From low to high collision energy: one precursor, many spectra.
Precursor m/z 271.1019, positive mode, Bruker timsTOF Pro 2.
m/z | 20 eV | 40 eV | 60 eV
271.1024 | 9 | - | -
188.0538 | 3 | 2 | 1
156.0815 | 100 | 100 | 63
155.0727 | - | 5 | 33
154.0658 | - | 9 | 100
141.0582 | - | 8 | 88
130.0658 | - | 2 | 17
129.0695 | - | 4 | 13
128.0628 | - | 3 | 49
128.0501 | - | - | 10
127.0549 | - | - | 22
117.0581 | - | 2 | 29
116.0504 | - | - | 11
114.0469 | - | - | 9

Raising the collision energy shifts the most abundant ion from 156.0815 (C11H10N+) to 154.0658 (C11H8N+).
adduct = [M+H]+
formula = C14H14N4S
smiles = Cc1cc(CSc2nncn2C)c2ncccc2c1
